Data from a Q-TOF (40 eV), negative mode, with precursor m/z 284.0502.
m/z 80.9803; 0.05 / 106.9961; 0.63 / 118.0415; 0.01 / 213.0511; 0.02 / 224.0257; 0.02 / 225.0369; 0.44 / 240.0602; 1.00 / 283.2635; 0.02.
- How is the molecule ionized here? [M-H]-
- Provide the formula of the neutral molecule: C14H11N3O2S
- Give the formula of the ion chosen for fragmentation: C14H10N3O2S-
- Losses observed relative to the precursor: CO2 (carbon dioxide) to 240.0602
- Which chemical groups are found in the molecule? carboxylic acid, benzene ring, pyrazole, thiazole
- Proposed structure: Cn1nccc1C=Cc1nc2ccc(C(=O)O)cc2s1
